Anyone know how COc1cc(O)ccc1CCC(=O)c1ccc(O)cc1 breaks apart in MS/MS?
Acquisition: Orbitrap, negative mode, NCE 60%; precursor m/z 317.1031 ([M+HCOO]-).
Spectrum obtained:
[41.0027,6]
[44.9976,4]
[93.0339,18]
[135.0443,100]
